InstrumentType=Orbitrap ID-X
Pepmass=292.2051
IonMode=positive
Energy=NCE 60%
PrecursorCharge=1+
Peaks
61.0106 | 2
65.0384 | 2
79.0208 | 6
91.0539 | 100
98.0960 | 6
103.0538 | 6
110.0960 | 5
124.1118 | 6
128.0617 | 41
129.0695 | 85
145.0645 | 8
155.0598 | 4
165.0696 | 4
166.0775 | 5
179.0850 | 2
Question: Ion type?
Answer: [M+H-H2O]+
Question: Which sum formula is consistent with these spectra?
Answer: C21H27NO
Question: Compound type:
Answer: Benzene and substituted derivatives / Diphenylmethanes
Question: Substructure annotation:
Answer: alcohol; tertiary amine; benzene ring; piperidine
Question: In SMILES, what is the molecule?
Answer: OC(CCCN1CCCCC1)(c1ccccc1)c1ccccc1
Question: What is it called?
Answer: Diphenidol
